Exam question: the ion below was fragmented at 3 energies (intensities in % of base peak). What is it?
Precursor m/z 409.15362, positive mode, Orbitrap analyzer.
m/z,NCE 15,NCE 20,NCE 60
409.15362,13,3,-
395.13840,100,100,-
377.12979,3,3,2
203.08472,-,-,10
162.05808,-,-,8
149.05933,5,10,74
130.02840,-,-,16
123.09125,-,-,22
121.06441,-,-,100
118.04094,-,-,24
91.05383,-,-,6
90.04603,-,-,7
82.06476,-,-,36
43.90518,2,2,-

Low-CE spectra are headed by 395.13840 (C17H23N4O5S+); high-CE spectra are headed by 121.06441 (C8H9O+).
{"adduct": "[M+H]+", "fragments": "395.13840 C17H23N4O5S+, 149.05933 C9H9O2+, 121.06441 C8H9O+, 82.06476 C5H8N+", "formula": "C18H24N4O5S", "smiles": "COC(=O)c1ccc(Cn2nc(C3CCN(S(C)(=O)=O)CC3)n(C)c2=O)cc1"}
